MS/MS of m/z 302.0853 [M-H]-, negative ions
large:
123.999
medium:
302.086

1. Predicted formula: C16H17NO3S
2. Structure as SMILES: COc1ccccc1CNC(=O)CSc1ccc(O)cc1
3. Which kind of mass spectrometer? Bruker timsTOF Pro 2
4. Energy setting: stepped 20/40/60 eV
5. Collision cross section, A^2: 166.8
